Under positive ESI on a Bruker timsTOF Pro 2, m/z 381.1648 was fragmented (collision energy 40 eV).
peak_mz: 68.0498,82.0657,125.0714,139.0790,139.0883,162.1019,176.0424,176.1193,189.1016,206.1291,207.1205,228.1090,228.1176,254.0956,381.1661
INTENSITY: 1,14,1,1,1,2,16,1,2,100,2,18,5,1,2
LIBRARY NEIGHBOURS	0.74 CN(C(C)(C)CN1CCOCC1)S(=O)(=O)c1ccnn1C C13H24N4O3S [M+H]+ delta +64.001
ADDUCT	[M+Na]+
CANDIDATE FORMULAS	C17H22N6O3 (+0.7 ppm), C9H27ClN10OS (-6.4 ppm), C21H26O5 (-6.8 ppm); 64 CHNOPSFCl formulas within 10 ppm
FORMULA	C17H22N6O3
NAME	N-cyclopropyl-5-{1-[(4-ethyl-6-hydroxypyrimidin-2-yl)methyl]pyrrolidin-2-yl}-1,2,4-oxadiazole-3-carboxamide
SMILES	o1nc(C(=O)NC2CC2)nc1C1CCCN1Cc1nc(O)cc(CC)n1
